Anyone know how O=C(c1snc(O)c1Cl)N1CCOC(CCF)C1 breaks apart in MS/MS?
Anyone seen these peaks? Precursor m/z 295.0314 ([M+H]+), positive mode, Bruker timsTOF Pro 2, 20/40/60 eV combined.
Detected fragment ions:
{"masses": [87.9719,90.9409,116.0879,118.9359,134.0983,161.9417,204.9840,205.9679,277.0217,295.0320],
 "heights": [2,21,6,12,6,100,4,22,4,45]}
